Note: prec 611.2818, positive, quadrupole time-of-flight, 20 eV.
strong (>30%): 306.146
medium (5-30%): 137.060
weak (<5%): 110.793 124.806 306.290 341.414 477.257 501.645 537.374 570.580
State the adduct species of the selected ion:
[2M+H]+
How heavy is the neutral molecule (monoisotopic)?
305.1376
Determine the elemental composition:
C15H19N3O4
Structure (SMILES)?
CCCc1occc1C(=O)N1CCCC(c2n[nH]c(=O)o2)C1
